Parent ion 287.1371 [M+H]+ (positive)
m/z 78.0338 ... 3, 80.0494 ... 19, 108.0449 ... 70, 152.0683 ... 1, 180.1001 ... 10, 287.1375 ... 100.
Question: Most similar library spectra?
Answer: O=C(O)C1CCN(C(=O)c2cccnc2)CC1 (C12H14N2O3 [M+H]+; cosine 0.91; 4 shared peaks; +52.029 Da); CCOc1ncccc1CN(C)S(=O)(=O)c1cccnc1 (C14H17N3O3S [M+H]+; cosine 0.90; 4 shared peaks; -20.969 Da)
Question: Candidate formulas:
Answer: C9H23FN4OS2 (+0.3 ppm), C10H23ClN2O5 (+1.0 ppm), C14H17F3N2O (+1.8 ppm), C11H18N4O5 (+7.4 ppm), C9H24ClN4O2P (-9.5 ppm); 29 CHNOPSFCl formulas within 10 ppm
Question: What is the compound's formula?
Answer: C14H17F3N2O
Question: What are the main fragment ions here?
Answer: 180.1001 C8H13F3N+, 108.0449 C6H6NO+, 80.0494 C5H6N+, 78.0338 C5H4N+
Question: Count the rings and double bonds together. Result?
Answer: 6
Question: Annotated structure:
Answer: CC1(C)CN(C(=O)c2cccnc2)CCC1C(F)(F)F
Question: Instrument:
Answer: Bruker timsTOF Pro 2
Question: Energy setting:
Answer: 20/40/60 eV combined
Question: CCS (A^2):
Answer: 166.7
